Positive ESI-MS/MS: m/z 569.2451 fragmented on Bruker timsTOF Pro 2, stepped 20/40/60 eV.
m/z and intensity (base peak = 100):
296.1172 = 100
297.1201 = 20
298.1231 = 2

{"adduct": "[2M+Na]+", "formula": "C15H16FN3O", "fragments": "296.1172 C15H16FN3NaO+"}
